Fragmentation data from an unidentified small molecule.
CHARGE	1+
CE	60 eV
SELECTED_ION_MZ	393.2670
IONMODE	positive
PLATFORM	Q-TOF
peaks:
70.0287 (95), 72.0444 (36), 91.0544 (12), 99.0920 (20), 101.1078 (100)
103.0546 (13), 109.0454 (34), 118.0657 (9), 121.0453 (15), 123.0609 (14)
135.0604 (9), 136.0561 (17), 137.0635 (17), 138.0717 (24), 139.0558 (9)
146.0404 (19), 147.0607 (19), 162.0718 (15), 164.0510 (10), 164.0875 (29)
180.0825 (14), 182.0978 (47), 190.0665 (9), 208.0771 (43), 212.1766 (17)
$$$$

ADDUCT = [M+H]+
NEUTRAL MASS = 392.2588
FORMULA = C21H33FN4O2
GROUPS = tertiary amine, urea, benzene ring, piperazine, morpholine, aryl fluoride
SMILES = CC(C)C(CNC(=O)N1CCOC(c2cccc(F)c2)C1)N1CCN(C)CC1
